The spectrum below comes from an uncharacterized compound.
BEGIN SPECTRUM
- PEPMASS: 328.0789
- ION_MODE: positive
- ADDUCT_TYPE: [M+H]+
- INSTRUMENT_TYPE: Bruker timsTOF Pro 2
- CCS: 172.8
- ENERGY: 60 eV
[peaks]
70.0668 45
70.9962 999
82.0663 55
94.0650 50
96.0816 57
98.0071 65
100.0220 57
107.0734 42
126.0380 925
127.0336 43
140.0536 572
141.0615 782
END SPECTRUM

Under [M+H]+, neutral M equals 328.0789 - 1.0073 = 327.0716 Da.
formula_candidates=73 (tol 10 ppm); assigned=C13H17N3O3S2; error=+1.5 ppm; rdbe=7
With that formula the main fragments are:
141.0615 C7H11NS+, loss of C6H7N2O3S
140.0536 C7H10NS+, loss of C6H8N2O3S
126.0380 C6H8NS+, loss of C7H10N2O3S
100.0220 C4H6NS+, loss of C9H12N2O3S
98.0071 C4H4NS+, loss of C9H14N2O3S
Substructures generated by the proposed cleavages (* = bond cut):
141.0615 *Cc1csc(C(C)C)n1
140.0536 *Cc1csc(C(C)C)n1
126.0380 *c1csc(C(C)C)n1
100.0220 *Cc1csc(*)n1
Conclusion: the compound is CC(C)c1nc(CS(=O)(=O)Cc2noc(C3CC3)n2)cs1, formula C13H17N3O3S2.
